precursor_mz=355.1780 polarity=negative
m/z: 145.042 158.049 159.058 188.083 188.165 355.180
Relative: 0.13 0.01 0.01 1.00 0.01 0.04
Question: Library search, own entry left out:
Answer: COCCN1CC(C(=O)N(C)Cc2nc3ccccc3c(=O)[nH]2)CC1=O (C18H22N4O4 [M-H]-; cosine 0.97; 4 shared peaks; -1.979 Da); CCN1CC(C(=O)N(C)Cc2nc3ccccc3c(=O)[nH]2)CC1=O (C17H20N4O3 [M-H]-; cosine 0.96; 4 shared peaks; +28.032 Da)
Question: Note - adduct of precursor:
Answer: [M-H]-
Question: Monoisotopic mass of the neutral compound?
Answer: 356.1848
Question: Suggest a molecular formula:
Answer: C19H24N4O3
Question: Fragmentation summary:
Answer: 188.083 C10H10N3O-; 145.042 C8H5N2O-
Question: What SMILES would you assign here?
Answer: C(=O)(C1CCCN(C(=O)CC)C1)N(C)Cc1nc2ccccc2c(=O)[nH]1
Question: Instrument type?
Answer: Bruker timsTOF Pro 2
Question: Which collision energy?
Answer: 40 eV
Question: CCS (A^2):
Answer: 185.3
